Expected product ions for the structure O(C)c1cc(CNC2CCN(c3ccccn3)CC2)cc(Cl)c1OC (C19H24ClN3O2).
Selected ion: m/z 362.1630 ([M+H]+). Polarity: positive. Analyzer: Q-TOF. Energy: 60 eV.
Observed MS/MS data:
BEGIN PEAKS
77.0396 [70]
92.0264 [22]
120.0214 [53]
140.0028 [16]
141.0108 [80]
169.0054 [24]
185.0370 [100]
END PEAKS
CCS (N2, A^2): 180.9
